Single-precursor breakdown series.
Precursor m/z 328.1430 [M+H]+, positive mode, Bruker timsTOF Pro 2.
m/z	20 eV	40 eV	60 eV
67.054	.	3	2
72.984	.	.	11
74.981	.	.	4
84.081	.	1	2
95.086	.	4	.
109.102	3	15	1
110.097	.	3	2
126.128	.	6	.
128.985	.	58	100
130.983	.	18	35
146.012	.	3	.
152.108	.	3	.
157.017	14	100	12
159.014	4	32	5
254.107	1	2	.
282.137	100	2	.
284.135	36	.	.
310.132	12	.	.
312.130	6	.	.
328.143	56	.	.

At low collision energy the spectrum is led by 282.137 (C14H21ClN3O+); at high energy, 128.985 (C4H2ClN2O+) takes over.
Neutral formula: C15H22ClN3O3. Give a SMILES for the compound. O=C(O)C(C)(C)C1CCCN(C(=O)c2c(Cl)cnn2CC)C1.
